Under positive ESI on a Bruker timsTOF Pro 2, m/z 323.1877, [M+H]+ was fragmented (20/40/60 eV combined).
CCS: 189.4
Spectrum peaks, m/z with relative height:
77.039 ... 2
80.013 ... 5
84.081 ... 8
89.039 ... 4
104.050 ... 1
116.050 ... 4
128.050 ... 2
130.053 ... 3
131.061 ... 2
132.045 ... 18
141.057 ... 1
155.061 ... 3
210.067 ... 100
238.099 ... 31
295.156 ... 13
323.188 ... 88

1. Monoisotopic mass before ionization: 322.1794
2. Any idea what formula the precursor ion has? C19H23N4O+
3. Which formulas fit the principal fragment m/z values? 295.156 C17H19N4O+; 238.099 C14H12N3O+; 210.067 C12H8N3O+
4. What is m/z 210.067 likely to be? C12H8N3O+
5. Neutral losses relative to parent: C2H4 (ethylene) to 295.156; C5H11N (piperidine) to 238.099
6. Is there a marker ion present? 84.081 = tetrahydropyridinium (piperidine type), 77.039 = phenyl
7. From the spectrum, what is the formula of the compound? C19H22N4O
8. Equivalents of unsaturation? 11
9. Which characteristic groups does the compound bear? tertiary amine, nitrile, benzene ring, piperidine
10. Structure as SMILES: N#CC1(c2nc(-c3cccc(CN4CCCCC4)c3)no2)CCC1
